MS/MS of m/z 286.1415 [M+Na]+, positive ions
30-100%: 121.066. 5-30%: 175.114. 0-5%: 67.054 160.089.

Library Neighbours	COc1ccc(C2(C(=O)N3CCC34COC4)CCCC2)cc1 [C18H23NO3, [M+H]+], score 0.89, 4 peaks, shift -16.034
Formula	C15H21NO3
Precursor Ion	C15H21NNaO3+
Fragments	175.114 C12H15O+, 121.066 C8H9O+, 67.054 C5H7+
Groups	amide, methoxy, benzene ring
Smiles	COCC(=O)NC1(c2ccc(OC)cc2)CCCC1
Instrument	Bruker timsTOF Pro 2
Collision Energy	40 eV
Ccs	168.8
